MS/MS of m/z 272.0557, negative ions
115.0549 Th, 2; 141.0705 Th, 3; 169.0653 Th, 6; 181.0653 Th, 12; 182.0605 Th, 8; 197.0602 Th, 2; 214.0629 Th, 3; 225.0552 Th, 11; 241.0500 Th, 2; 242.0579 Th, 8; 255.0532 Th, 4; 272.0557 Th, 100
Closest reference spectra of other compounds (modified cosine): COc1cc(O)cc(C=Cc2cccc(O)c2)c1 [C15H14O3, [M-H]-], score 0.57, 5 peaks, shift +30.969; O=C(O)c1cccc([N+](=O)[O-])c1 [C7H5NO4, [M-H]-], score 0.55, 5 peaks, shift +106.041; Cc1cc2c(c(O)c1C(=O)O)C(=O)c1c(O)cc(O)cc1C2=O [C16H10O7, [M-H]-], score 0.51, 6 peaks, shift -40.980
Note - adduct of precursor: [M-H]-
Formula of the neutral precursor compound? C14H11NO5
What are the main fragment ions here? 255.0532 C14H9NO4-; 242.0579 C14H10O4-; 225.0552 C14H9O3-; 181.0653 C13H9O-; 169.0653 C12H9O-
Rings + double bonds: 10
Functional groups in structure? ketone, phenol, nitro, benzene ring
Suggested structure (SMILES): c1cc(C(=O)c2cc(O)c(O)c([N+](=O)[O-])c2)ccc1C
Putative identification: Tolcapone
Instrument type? Orbitrap ID-X
Energy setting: NCE 20/45/60 merged
